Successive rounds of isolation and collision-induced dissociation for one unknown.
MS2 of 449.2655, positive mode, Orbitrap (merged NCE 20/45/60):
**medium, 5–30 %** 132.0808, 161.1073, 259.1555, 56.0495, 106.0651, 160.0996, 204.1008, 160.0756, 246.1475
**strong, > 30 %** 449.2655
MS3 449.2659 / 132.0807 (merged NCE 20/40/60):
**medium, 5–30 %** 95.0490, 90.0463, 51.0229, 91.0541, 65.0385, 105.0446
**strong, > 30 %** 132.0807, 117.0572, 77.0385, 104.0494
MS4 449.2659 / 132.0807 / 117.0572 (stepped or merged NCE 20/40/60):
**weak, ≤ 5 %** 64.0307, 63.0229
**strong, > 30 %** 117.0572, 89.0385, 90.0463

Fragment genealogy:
C25H33N6O2+, minus C16H23N5O2 gives C9H10N+, minus CH3 gives C8H7N+
Precursor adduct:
[M+H]+
Which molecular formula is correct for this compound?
C25H32N6O2
SMILES:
Cc1cc(C)nc(-n2nc(C(C)(C)C)cc2OCC(=O)N2CCN(c3ccccc3)CC2)n1
